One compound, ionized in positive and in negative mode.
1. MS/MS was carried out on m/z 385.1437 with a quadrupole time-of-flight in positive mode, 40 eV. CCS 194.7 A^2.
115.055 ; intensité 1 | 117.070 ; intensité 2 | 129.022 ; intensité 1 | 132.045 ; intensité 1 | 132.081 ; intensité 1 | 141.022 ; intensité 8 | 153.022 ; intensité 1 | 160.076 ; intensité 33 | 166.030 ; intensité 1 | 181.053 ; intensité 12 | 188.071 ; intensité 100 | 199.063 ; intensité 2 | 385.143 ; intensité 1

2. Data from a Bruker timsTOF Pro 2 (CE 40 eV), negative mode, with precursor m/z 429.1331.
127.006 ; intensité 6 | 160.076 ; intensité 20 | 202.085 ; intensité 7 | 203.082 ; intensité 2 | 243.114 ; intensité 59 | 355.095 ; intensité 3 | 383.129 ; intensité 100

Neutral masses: 384.1364 from 385.1437 as [M+H]+, 384.1349 from 429.1331 as [M+HCOO]-.
Formula: C20H21ClN4O2
Fragments: from the [M+HCOO]- precursor, 383.129 C20H20ClN4O2-, 243.114 C14H15N2O2-, 160.076 C10H10NO-, 127.006 C5H4ClN2-
Smiles: O=C(NC1CCN(c2ncccc2Cl)C1)c1cccc(N2CCCC2=O)c1
